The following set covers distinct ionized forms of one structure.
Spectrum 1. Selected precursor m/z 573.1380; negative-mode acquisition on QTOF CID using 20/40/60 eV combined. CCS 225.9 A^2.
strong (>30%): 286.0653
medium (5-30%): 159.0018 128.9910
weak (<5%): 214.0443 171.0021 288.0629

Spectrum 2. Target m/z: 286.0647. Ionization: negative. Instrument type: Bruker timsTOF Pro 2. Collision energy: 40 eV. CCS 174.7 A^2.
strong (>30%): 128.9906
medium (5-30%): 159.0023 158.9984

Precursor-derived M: 287.0726 from 573.1380 as [2M-H]-; 287.0720 from 286.0647 as [M-H]-.
State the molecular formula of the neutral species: C13H15ClFNO3
What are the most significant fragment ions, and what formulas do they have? from the [M-H]- precursor, 159.0023 C7H5ClFO-, 128.9906 C6H3ClF-
Record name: 3-[2-(3-chloro-4-fluorophenyl)morpholin-4-yl]propanoic acid
Enter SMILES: O=C(O)CCN1CCOC(c2ccc(F)c(Cl)c2)C1
